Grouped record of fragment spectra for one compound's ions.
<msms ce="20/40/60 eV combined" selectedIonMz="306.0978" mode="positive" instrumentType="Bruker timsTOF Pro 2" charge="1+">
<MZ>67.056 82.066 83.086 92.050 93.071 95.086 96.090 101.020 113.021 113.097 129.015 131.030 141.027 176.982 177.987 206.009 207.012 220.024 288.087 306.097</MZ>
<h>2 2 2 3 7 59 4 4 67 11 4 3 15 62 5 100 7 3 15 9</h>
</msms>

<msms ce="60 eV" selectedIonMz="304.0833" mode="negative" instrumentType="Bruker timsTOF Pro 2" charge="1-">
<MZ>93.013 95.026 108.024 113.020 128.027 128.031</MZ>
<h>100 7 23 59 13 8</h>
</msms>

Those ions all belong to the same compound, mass 305.0905 from 306.0978 as [M+H]+; 305.0906 from 304.0833 as [M-H]-.
Q: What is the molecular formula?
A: C13H17F2NO3S
Q: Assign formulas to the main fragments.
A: from the [M-H]- precursor, 113.020 C6H3F2-; 93.013 C6H2F-
Q: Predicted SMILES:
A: CC1CC(CNS(=O)(=O)c2cc(F)ccc2F)CCO1
